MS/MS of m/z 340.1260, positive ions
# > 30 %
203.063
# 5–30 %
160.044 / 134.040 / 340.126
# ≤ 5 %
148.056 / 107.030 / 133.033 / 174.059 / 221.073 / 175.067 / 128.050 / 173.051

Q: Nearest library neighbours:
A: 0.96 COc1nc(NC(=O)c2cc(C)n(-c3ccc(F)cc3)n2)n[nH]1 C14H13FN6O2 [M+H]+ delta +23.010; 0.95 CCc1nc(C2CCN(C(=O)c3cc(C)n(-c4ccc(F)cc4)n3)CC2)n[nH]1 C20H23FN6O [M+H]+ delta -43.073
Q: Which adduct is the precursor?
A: [M+H]+
Q: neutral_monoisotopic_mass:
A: 339.1183
Q: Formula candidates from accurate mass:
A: C19H15F2N3O (+1.2 ppm), C9H21F3N3O5P (+4.8 ppm), C15H24Cl2FNO2 (+5.6 ppm), C12H12F3N9 (+5.7 ppm); 63 CHNOPSFCl formulas within 10 ppm
Q: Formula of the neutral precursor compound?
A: C19H15F2N3O
Q: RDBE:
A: 13
Q: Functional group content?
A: amide; benzene ring; pyrazole; aryl fluoride
Q: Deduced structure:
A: C1CN(C(=O)c2cc(C)n(-c3ccc(F)cc3)n2)c2ccc(F)cc21
Q: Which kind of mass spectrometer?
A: Bruker timsTOF Pro 2
Q: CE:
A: 20/40/60 eV combined
Q: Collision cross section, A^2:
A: 179.3
